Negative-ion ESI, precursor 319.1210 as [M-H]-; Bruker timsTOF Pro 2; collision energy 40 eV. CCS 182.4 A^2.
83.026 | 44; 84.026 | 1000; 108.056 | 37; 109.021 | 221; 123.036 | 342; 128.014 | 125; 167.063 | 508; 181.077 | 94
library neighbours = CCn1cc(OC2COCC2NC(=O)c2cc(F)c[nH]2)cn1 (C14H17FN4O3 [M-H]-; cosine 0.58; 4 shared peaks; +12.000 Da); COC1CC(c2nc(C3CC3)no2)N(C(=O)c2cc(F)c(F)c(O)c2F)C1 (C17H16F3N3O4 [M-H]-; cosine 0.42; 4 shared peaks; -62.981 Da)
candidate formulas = C15H17FN4O3 (-0.6 ppm), C15H25FO2S2 (+0.9 ppm), C9H23Cl2FN6O (-3.6 ppm), C17H20O6 (+7.1 ppm); 51 CHNOPSFCl formulas within 10 ppm
formula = C15H17FN4O3
precursor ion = C15H16FN4O3-
smiles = CC1CN(C(=O)c2cc(F)c[nH]2)CC(c2nc(C3CC3)no2)O1
